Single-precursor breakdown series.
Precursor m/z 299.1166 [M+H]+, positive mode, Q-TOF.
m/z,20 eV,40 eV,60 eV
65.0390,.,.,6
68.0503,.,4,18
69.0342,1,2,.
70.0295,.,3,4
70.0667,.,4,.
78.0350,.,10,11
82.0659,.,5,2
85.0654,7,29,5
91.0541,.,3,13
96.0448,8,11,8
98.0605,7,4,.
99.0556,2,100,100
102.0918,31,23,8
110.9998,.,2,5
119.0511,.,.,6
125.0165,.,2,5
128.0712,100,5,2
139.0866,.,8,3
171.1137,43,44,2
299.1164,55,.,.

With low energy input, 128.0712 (C6H10NO2+) is the prominent product ion; with high energy input, 99.0556 (C4H7N2O+) is.
Product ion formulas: 171.1137 C8H15N2O2+, 128.0712 C6H10NO2+, 102.0918 C5H12NO+, 99.0556 C4H7N2O+, 96.0448 C5H6NO+, 91.0541 C7H7+, 85.0654 C5H9O+, 78.0350 C5H4N+. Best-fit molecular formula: C14H19ClN2O3. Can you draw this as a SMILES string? COCC1CN(C(=O)NCCOc2cccc(Cl)c2)C1.
